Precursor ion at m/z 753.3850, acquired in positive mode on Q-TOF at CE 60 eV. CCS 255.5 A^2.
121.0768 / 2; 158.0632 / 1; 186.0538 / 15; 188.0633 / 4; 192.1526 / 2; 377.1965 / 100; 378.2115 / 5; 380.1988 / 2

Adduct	[2M+H]+
Formula	C22H24N4O2
Fragments	377.1965 C22H25N4O2+; 186.0538 C11H8NO2+
Smiles	O=C(Cc1cc2ccccc2[nH]c1=O)NCC1CCN(c2ccncc2)CC1
Name	2-(2-oxo-1,2-dihydroquinolin-3-yl)-N-{[1-(pyridin-4-yl)piperidin-4-yl]methyl}acetamide
